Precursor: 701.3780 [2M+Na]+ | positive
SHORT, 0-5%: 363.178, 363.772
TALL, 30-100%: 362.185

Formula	C20H25N3O2
Fragments	362.185 C20H25N3NaO2+
Rdbe	10
Instrument	Bruker timsTOF Pro 2
Collision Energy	40 eV
Ccs	281.7
